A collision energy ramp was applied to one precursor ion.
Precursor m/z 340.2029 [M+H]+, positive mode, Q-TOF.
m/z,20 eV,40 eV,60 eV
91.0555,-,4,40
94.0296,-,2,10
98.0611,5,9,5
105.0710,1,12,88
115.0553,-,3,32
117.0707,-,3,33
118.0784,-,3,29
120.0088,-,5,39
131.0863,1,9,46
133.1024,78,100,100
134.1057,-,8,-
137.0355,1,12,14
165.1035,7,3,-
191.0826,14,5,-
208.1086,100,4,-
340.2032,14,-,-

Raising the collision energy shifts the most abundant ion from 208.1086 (C10H14N3O2+) to 133.1024 (C10H13+).
Elemental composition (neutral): C20H25N3O2. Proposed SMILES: Cc1cccc(C(C)NC(=O)c2c[nH]c(C(=O)N3CCCC3)c2)c1C. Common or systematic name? N-[1-(2,3-dimethylphenyl)ethyl]-5-(pyrrolidine-1-carbonyl)-1H-pyrrole-3-carboxamide.
